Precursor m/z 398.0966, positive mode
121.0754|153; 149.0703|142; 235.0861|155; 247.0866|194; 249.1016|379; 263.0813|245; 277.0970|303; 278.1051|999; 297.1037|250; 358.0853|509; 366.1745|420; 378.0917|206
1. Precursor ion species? [M+H]+
2. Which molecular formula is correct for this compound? C17H17F2N3O4S
3. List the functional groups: amide, methoxy, aniline nitrogen, sulfonamide, benzene ring
4. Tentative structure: COc1ccc(C(F)(F)C(=O)Nc2ccc3c(c2)N(S(N)(=O)=O)CC3)cc1
5. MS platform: Orbitrap ID-X
6. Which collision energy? merged NCE 15/20/60
